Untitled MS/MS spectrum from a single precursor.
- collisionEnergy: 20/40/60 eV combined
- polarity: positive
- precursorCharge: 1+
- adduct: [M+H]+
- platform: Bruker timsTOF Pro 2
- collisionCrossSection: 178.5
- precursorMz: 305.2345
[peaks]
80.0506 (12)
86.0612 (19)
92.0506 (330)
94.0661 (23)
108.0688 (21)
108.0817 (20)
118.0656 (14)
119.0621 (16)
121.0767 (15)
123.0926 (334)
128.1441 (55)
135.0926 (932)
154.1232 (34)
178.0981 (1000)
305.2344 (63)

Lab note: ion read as [M+H]+, so M = 305.2345 - 1.0073 = 304.2272 Da.
Candidates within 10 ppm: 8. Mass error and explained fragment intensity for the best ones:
C14H29FN4O2 -0.8 ppm, 17%
C17H28N4O +3.0 ppm, 100%
C10H25FN10 +8.1 ppm, 53%
C10H25FN10 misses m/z 86.0612; C17H28N4O gets it as C4H8NO+.
Most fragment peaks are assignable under C17H28N4O, so it is kept (+3.0 ppm, RDBE 6).
How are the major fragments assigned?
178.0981 C9H12N3O+, loss of C8H17N
135.0926 C8H11N2+, loss of C9H18N2O
128.1441 C8H18N+, loss of C9H11N3O
123.0926 C7H11N2+, loss of C10H18N2O
92.0506 C6H6N+, loss of C11H23N3O
Fragment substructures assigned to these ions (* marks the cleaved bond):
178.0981 *C(=O)NCc1cccnc1N(C)C
135.0926 *Cc1cccnc1N(C)C
128.1441 *N(CC1CCC1)C(C)C
123.0926 *c1cccnc1N(C)C
The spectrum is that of 3-(cyclobutylmethyl)-1-{[2-(dimethylamino)pyridin-3-yl]methyl}-3-(propan-2-yl)urea, C17H28N4O, SMILES n1cccc(CNC(=O)N(CC2CCC2)C(C)C)c1N(C)C.
